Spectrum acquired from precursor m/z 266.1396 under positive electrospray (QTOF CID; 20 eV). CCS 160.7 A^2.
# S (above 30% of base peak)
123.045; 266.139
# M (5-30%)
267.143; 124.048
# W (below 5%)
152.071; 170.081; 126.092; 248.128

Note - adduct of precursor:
[M+H]+
Molecular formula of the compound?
C14H19NO4
Deduced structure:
CCc1occc1C(=O)N1CCC(CC(=O)O)CC1
